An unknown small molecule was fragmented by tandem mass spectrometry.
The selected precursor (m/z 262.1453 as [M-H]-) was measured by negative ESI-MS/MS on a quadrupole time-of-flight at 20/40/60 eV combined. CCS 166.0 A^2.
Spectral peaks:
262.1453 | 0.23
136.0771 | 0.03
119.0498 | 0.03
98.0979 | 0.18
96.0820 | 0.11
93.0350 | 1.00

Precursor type [M-H]-; M(neutral) = 262.1453 + 1.0073 = 263.1526 Da.
We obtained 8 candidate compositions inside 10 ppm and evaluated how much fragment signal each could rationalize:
C15H21NO3 +1.6 ppm, 100%
C9H22N5O2P +5.6 ppm, 100%
C13H18FN5 -7.8 ppm, 100%
Same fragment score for C15H21NO3 and C13H18FN5; reported formula C15H21NO3 (error +1.6 ppm, RDBE 6).
What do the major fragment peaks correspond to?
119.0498 C8H7O-, loss of C7H13NO2
98.0979 C6H12N-, loss of C9H8O3
96.0820 C6H10N-, loss of C9H10O3
93.0350 C6H5O-, loss of C9H15NO2
Assign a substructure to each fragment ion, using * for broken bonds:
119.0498 *CCOc1ccccc1*
98.0979 *N1CCCCC1C
96.0820 *N1CCCCC1C
93.0350 *Oc1ccccc1*
Output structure CC1CCCCN1CCOc1ccccc1C(=O)O, formula C15H21NO3.
